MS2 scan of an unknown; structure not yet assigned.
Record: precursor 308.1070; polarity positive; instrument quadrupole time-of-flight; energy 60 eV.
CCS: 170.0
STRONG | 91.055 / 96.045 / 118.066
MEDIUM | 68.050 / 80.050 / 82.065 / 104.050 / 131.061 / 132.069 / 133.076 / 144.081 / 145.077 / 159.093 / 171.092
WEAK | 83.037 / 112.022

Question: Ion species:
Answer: [M+H]+
Question: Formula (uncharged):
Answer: C14H17N3O3S
Question: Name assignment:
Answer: 2-{[3-(3-methylphenyl)-1,2,4-oxadiazol-5-yl]methyl}-1lambda6-thiomorpholine-1,1-dione
Question: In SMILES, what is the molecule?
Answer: c1(CC2CNCCS2(=O)=O)nc(-c2cccc(C)c2)no1
